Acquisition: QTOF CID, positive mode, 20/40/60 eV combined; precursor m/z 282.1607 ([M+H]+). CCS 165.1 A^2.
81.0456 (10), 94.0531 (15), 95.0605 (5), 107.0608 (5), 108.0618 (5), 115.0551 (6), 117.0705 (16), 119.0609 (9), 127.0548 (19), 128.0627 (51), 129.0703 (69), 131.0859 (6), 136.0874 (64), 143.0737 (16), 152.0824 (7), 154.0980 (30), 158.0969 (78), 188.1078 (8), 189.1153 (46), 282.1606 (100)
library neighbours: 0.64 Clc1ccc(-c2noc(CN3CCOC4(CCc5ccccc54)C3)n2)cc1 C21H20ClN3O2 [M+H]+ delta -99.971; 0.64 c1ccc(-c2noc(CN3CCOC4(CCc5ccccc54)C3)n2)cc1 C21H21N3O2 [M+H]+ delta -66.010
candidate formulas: C9H21ClFN7 (+1.2 ppm), C17H19N3O (+2.2 ppm), C11H21F2N3O3 (-6.0 ppm); 15 CHNOPSFCl formulas within 10 ppm
formula: C17H19N3O
fragments: 158.0969 C11H12N+, 136.0874 C7H10N3+, 129.0703 C10H9+
smiles: c1cnc(CN2CCOC3(CCc4ccccc43)C2)nc1
